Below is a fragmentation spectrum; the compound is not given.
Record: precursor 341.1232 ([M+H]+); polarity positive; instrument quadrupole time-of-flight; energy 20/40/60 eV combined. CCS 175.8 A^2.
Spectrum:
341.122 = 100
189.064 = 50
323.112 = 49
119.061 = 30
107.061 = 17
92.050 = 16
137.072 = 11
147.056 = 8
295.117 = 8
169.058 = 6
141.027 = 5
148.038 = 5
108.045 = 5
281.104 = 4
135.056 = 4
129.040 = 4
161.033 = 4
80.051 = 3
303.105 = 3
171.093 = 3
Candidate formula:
C15H15F3N4O2
What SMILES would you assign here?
O=C(Cn1nc(C(F)(F)F)c2c1CCC2)Nc1cnccc1CO
